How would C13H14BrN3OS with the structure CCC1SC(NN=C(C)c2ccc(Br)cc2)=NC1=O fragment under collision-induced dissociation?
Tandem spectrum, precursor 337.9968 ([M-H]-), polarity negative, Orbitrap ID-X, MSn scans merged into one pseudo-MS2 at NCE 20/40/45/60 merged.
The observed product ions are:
78.919 | 5 <Br->
235.983 | 22 <C9H7BrN3->
337.996 | 100 <C13H13BrN3OS->
